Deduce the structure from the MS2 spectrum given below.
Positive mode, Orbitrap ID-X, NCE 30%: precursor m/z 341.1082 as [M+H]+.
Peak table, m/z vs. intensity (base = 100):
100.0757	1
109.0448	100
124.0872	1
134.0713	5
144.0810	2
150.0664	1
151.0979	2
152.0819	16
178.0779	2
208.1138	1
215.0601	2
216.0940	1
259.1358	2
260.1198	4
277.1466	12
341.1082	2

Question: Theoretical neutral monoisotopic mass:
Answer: 340.1005
Question: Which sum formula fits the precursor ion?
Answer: C14H18FN4O3S+
Question: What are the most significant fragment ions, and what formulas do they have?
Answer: 152.0819 C7H10N3O+, 134.0713 C7H8N3+, 109.0448 C7H6F+
Question: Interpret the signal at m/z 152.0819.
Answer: C7H10N3O+
Question: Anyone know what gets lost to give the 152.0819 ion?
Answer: C7H8FNO2S
Question: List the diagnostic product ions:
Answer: 109.0448 = fluorobenzyl
Question: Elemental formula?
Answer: C14H17FN4O3S
Question: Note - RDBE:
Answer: 8
Question: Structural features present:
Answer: sulfonamide; benzene ring; aryl fluoride
Question: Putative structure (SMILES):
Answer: O=S(=O)(Cc1ccccc1F)NCC1CCC(c2ncn[nH]2)O1
